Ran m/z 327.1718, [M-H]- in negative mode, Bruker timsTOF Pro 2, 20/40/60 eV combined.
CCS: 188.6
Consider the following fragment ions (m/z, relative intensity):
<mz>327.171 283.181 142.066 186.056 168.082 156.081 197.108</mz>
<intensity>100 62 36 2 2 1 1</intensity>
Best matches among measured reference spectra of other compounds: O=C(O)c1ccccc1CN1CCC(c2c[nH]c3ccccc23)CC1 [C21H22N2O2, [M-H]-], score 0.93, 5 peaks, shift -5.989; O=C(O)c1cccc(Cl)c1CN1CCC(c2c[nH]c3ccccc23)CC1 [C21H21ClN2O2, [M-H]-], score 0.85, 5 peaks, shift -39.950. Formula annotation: C19H24N2O3. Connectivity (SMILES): O=C(O)c1ccc2[nH]cc(C3CCN(CC4CCCO4)CC3)c2c1.
